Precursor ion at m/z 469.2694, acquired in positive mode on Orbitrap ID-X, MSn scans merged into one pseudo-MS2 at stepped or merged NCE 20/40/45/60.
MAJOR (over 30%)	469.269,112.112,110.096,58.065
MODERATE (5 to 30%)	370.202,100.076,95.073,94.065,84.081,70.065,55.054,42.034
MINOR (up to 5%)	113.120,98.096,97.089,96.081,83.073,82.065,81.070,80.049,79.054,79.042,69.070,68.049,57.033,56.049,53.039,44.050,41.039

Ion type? [M+H]+. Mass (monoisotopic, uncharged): 468.2624. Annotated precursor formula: C27H37N2O5+. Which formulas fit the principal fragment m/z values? 370.202 C22H28NO4+; 112.112 C7H14N+; 110.096 C7H12N+; 100.076 C5H10NO+; 95.073 C6H9N+; 94.065 C6H8N+; 84.081 C5H10N+; 58.065 C3H8N+. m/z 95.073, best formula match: C6H9N+. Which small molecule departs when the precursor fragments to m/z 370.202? C5H9NO. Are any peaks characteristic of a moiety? 84.081 = tetrahydropyridinium (piperidine type). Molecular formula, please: C27H36N2O5. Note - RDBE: 11. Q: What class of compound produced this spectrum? Benzoxazepines. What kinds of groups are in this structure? amide, methoxy, tertiary amine, benzene ring, piperidine. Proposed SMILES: CCC(=O)N1CCOc2c(cc(-c3ccc(OC)c(OC)c3)cc2OCC2CCCN(C)C2)C1. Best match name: I-CBP112.
